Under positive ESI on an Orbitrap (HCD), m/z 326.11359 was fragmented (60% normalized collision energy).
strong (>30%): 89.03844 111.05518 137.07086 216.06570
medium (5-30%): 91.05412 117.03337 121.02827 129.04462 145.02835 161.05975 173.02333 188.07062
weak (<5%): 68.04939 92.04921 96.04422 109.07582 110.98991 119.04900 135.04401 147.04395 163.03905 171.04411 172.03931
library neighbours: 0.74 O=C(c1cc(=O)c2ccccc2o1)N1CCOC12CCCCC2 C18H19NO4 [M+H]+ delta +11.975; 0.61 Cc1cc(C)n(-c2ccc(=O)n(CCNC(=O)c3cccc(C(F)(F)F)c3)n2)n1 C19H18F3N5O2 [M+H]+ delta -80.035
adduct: [M+H]+
formula: C17H15N3O4
fragments: 216.06570 C12H10NO3+; 137.07086 C7H9N2O+; 111.05518 C5H7N2O+
groups: amide, benzene ring
smiles: Cc1ccc(=O)n(CCNC(=O)c2cc(=O)c3ccccc3o2)n1
